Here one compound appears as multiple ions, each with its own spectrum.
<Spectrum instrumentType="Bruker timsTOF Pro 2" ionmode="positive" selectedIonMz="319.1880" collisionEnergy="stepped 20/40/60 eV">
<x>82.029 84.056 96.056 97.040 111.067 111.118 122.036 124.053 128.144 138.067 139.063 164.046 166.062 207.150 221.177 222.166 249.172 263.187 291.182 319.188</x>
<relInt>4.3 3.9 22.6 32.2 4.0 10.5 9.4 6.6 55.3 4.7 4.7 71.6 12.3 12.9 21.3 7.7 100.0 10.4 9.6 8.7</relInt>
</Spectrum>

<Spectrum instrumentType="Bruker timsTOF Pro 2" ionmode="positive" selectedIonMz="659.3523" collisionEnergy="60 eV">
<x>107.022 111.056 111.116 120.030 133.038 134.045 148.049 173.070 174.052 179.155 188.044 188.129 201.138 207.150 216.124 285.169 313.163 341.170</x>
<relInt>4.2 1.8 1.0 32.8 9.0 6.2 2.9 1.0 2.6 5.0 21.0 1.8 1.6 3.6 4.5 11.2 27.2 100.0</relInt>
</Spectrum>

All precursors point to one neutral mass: 318.1807 from 319.1880 as [M+H]+, 318.1815 from 659.3523 as [2M+Na]+.
{"formula": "C15H22N6O2", "fragments": "from the [M+H]+ precursor, 138.067 C6H8N3O+, 128.144 C8H18N+, 122.036 C5H4N3O+, 111.118 C8H15+, 97.040 C4H5N2O+", "smiles": "Cc1nc(Cn2cc(C(=O)NCCC3CCCCC3)nn2)no1"}
